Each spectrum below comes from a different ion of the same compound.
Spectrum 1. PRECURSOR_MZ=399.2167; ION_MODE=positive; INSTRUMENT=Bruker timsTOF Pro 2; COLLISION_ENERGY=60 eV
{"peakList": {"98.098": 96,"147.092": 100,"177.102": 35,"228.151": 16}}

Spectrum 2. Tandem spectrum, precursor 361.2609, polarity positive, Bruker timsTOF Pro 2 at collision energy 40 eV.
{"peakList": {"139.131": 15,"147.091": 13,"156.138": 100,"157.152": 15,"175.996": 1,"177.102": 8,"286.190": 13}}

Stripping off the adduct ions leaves 360.2535 from 399.2167 as [M+K]+; 360.2536 from 361.2609 as [M+H]+.
Question: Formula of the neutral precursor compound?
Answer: C20H32N4O2
Question: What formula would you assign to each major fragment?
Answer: from the [M+K]+ precursor, 228.151 C14H18N3+, 177.102 C10H13N2O+, 147.092 C9H11N2+, 98.098 C6H12N+
Question: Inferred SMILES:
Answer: CC(O)CN1CCC(CN(C)C(=O)c2cc(N3CCCC3)ccn2)CC1
